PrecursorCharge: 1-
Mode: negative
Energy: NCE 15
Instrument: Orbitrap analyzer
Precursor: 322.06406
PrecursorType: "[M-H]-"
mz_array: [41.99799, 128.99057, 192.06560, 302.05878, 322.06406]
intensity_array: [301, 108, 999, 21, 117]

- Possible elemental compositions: C10H20Cl2FNO5 (+3.3 ppm), C16H15ClFNO3 (-3.4 ppm), C8H17Cl2F2N5O2 (-4.3 ppm), C11H12F3N3O5 (-4.9 ppm), C7H16F3N5O2S2 (+4.9 ppm); 38 CHNOPSFCl formulas within 5 ppm
- What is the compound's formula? C16H15ClFNO3
- Assign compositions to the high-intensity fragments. 192.06560 C10H10NO3-; 128.99057 C6H3ClF-; 41.99799 CNO-
- Structure, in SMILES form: c1(Cl)cccc(F)c1C(=O)NCC1(O)CCCc2occc21
